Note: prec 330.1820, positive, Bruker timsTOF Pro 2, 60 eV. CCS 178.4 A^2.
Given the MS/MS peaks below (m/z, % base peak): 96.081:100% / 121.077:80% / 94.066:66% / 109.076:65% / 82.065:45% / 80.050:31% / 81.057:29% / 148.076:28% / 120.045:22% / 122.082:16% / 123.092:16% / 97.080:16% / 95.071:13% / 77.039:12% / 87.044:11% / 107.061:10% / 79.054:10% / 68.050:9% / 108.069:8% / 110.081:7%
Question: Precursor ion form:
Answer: [M+H]+
Question: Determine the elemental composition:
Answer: C18H23N3O3
Question: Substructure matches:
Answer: ester, methoxy, aniline nitrogen, benzene ring, pyrazole
Question: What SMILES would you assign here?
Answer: COC(=O)CCn1nc(C)c(CN2CCOc3ccccc32)c1C
